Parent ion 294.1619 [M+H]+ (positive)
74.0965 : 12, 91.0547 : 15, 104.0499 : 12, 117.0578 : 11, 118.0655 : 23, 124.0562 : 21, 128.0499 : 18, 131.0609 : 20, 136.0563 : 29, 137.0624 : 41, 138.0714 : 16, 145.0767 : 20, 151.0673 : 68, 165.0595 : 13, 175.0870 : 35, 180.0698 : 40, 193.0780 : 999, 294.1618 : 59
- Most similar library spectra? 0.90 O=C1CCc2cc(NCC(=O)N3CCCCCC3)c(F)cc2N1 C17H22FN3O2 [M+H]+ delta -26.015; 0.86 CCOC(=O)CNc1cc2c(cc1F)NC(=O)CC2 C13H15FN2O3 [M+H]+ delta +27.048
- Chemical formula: C15H20FN3O2
- What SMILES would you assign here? CCC(C)NC(=O)CNc1cc2c(cc1F)NC(=O)CC2
- Identify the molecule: N-(butan-2-yl)-2-[(7-fluoro-2-oxo-1,2,3,4-tetrahydroquinolin-6-yl)amino]acetamide
- MS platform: Bruker timsTOF Pro 2
- Energy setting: 20/40/60 eV combined
- CCS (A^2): 176.3
